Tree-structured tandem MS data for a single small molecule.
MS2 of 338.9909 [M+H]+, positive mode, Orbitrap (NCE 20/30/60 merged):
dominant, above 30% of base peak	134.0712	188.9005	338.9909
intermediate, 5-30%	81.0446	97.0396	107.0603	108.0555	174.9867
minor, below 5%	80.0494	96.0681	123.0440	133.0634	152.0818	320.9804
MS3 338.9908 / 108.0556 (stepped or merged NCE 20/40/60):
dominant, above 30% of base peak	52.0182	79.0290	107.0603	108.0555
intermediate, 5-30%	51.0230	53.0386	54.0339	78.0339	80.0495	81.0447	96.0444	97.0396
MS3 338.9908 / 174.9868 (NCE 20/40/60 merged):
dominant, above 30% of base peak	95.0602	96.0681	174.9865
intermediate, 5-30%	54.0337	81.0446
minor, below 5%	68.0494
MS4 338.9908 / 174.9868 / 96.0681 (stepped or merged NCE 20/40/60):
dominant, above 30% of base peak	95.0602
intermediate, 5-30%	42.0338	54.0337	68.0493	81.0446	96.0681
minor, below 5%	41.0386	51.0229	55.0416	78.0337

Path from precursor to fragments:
C12H12BrN4OS+, minus C7H6BrNOS gives C5H6N3+
State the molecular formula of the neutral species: C12H11BrN4OS. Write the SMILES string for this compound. Brc1csc(C(=O)NC2CN(c3cnccn3)C2)c1.
